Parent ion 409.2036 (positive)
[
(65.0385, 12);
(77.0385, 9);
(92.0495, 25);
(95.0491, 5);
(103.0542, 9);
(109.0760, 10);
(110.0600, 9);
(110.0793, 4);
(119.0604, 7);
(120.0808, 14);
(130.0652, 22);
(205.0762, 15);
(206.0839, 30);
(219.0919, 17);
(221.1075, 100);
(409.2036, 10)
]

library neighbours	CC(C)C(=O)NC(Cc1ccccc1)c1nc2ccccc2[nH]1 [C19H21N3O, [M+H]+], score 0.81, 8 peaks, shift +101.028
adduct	[M+H]+
candidate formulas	C26H24N4O (+3.2 ppm), C13H31F2N4O6P (+3.4 ppm), C12H27F3N6O6 (+4.7 ppm); 55 CHNOPSFCl formulas within 5 ppm
formula	C26H24N4O
smiles	c1cn(CCC(=O)NC(Cc2ccccc2)c2nc3ccccc3[nH]2)c2ccccc12
instrument	Orbitrap ID-X, MSn scans merged into one pseudo-MS2
collision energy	merged NCE 20/30/40/45/60
